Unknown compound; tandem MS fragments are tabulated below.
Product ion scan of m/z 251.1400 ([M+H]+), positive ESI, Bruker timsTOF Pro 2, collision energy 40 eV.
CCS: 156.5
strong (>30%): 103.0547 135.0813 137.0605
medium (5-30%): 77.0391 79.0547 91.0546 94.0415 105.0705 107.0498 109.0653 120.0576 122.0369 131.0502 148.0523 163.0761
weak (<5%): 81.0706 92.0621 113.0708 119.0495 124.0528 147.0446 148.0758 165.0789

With [M+H]+ as the ion type, we get M = 251.1400 - 1.0073 = 250.1327.
Candidates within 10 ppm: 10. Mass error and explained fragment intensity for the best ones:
C13H18N2O3 +3.9 ppm, 100%
C8H19ClN6O +7.3 ppm, 50%
C7H19N6O2P +8.0 ppm, 91%
In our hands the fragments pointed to C13H18N2O3: +3.9 ppm, RDBE 6.
MS2 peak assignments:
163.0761 C10H11O2+, loss of C3H8N2O
137.0605 C8H9O2+, loss of C5H10N2O
135.0813 C9H11O+, loss of C4H8N2O2
105.0705 C8H9+, loss of C5H10N2O3
103.0547 C8H7+, loss of C5H12N2O3
Substructures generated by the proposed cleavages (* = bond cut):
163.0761 *C1COc2c(cccc2OC)C1
135.0813 *c1cccc2c1OCC(*)C2
Record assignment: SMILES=CCNC(=O)NC1COc2c(cccc2OC)C1; formula=C13H18N2O3
